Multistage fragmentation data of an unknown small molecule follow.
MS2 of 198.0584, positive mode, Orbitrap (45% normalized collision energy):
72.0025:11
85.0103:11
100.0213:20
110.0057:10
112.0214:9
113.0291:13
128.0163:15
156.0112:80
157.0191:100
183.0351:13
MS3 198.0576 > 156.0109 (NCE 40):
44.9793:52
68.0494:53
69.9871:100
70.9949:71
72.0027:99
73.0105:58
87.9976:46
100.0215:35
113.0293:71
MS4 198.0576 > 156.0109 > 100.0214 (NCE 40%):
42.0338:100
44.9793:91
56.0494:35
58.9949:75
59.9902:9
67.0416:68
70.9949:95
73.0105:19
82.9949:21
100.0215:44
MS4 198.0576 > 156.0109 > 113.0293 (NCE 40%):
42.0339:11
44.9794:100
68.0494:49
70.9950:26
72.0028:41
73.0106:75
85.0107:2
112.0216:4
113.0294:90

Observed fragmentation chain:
C9H12NO2S+ -(C3H6)-> C6H6NO2S+ -(C2O2)-> C4H6NS+
Note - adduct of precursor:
[M+H]+
Which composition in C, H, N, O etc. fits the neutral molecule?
C9H11NO2S
Suggested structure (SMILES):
Cc1nc(CC2CC2)sc1C(=O)O
Title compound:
2-(cyclopropylmethyl)-4-methyl-1,3-thiazole-5-carboxylic acid
